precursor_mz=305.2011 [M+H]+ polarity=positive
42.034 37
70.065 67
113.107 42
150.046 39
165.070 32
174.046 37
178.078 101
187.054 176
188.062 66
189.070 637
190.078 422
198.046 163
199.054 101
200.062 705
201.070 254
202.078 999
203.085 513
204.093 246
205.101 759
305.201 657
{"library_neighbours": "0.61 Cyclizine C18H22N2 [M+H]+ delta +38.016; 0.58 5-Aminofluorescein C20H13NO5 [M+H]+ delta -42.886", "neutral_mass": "304.1939", "candidate_formulas": "C21H24N2 (-0.4 ppm), C13H28N4O2S (+1.7 ppm), C8H23F3N8O (-2.9 ppm), C18H25FN2O (-4.2 ppm); 6 CHNOPSFCl formulas within 5 ppm", "formula": "C21H24N2", "rdbe": "11", "smiles": "N1(CC2c3ccccc3C=Cc3ccccc32)CCN(C)CC1", "instrument": "Orbitrap ID-X, MSn scans merged into one pseudo-MS2", "collision_energy": "stepped or merged NCE 20/40/45/60"}
